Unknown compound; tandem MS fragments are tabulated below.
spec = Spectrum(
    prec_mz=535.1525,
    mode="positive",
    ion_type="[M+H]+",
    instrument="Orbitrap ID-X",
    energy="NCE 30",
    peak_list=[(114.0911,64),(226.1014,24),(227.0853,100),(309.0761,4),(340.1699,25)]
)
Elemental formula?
C20H30N4O9S2
Best-matching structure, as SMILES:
O=C(CCCCC1SCC2NC(=O)NC21)NCCCCCC(=O)ON1C(=O)CC(S(=O)(=O)O)C1=O
Compound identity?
Sulfo-nhs-LC-biotin
